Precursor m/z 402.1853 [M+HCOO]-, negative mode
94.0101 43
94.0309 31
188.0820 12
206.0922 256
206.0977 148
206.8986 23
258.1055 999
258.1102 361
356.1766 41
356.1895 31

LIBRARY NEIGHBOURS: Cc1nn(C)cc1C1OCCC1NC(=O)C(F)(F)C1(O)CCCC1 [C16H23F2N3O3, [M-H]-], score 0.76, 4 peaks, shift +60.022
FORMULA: C17H25F2N3O3
FRAGMENTS: 356.1766 C17H24F2N3O3-; 258.1055 C11H14F2N3O2-; 206.0922 C10H12N3O2-
SMILES: C1CCCCC1(O)C(F)(F)C(=O)NC1CCOC1c1cn(C)nc1C
INSTRUMENT: Bruker timsTOF Pro 2
COLLISION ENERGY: 40 eV
CCS: 189.4
